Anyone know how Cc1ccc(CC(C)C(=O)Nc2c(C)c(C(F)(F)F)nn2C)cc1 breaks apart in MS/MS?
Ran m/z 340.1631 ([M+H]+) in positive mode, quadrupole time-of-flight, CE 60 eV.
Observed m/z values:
**intense (>30%)** 160.0685 [C6H8F2N3+] 105.0704 [C8H9+]
**moderate (5-30%)** 180.0748 [C6H9F3N3+] 103.0548 [C8H7+] 79.0550 77.0393
**faint (<5%)** 133.0575 118.0467 104.0313
Ion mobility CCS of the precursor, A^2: 175.7
